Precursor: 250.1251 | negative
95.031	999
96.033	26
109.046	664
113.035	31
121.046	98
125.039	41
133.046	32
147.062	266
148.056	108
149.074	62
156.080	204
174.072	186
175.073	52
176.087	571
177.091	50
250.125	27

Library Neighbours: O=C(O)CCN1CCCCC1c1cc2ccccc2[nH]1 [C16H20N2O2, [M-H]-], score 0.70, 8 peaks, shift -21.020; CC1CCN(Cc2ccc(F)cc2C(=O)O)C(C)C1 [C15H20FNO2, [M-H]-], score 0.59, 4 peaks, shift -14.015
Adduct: [M-H]-
Formula: C14H18FNO2
Precursor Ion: C14H17FNO2-
Fragments: 176.087 C11H11FN-; 174.072 C11H9FN-; 156.080 C11H10N-; 148.056 C9H7FN-; 147.062 C10H8F-; 121.046 C8H6F-; 109.046 C7H6F-; 95.031 C6H4F-
Smiles: O=C(O)CCN1CCC(Cc2ccc(F)cc2)C1
Instrument: Bruker timsTOF Pro 2
Collision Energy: 40 eV
Ccs: 159.8
